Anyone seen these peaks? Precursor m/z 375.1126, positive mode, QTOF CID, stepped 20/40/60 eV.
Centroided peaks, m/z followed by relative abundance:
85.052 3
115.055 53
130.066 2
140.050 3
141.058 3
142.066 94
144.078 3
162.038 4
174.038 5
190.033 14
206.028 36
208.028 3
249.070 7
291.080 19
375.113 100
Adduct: [M+H]+
Neutral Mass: 374.1049
Formula: C17H18N4O4S
Fragments: 291.080 C14H15N2O3S+, 249.070 C12H13N2O2S+, 206.028 C10H8NO2S+, 190.033 C10H8NOS+, 142.066 C10H8N+
Smiles: Cc1cnc2c(S(=O)(=O)N3CCOC(c4nnc(C)o4)C3)cccc2c1
Name: 3-methyl-8-{[2-(5-methyl-1,3,4-oxadiazol-2-yl)morpholin-4-yl]sulfonyl}quinoline
